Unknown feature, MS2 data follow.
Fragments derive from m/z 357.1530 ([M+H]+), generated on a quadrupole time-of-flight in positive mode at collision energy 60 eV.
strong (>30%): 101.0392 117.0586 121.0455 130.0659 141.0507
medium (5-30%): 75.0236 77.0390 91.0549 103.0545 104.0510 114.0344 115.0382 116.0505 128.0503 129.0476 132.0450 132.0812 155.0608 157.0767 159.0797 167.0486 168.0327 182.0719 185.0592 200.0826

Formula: C19H18F2N4O. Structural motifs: urea; benzene ring; pyrazole; aryl fluoride. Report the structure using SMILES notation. Cn1cc(-c2ccccc2)c(NC(=O)NCCc2cc(F)cc(F)c2)n1.
